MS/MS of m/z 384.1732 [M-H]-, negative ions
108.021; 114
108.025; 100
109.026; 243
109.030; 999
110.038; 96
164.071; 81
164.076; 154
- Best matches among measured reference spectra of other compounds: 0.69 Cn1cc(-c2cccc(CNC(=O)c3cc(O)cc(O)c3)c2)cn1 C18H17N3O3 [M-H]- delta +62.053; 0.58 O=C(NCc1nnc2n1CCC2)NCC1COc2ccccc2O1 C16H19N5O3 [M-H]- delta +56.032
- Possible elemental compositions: C21H24FN3O3 (+0.8 ppm), C9H24F5N9S (+2.4 ppm), C18H28ClN3O4 (+9.5 ppm); 76 CHNOPSFCl formulas within 10 ppm
- Which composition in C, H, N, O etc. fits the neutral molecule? C21H24FN3O3
- Assigned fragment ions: 164.076 C9H9FN2-, 164.071 C9H10NO2-, 108.025 C6H3FN-
- m/z 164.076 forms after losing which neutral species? C12H14NO3
- Best-matching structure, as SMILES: O=C(NCC1COc2ccccc2O1)NC1CCN(c2ccc(F)cc2)CC1
- Instrument: Bruker timsTOF Pro 2
- Collision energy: stepped 20/40/60 eV
- CCS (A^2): 202.5
